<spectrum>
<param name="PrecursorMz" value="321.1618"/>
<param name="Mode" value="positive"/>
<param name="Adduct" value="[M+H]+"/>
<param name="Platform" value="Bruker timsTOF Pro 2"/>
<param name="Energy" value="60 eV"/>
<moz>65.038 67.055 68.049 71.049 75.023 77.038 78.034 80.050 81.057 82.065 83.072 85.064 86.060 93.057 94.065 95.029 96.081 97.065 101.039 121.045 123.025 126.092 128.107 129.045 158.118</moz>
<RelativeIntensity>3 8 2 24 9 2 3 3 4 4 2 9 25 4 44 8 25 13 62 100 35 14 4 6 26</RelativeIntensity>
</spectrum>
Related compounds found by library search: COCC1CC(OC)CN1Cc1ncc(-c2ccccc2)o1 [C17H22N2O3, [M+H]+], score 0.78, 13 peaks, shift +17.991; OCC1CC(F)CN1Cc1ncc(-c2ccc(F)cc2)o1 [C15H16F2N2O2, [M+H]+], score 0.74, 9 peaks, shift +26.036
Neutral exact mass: 320.1536
Which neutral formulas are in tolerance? C12H24F4N2OS (-0.1 ppm), C17H21FN2O3 (+2.8 ppm), C11H23F3N2O5 (-4.3 ppm), C17H24ClF3 (+8.3 ppm), C15H29O3PS (-9.3 ppm); 36 CHNOPSFCl formulas within 10 ppm
So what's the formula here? C17H21FN2O3
Precursor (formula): C17H22FN2O3+
Groups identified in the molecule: methoxy, tertiary amine, benzene ring, pyrrolidine, aryl fluoride
Annotation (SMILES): c1ccc(F)c(-c2cnc(CN3CC(OC)CC3COC)o2)c1
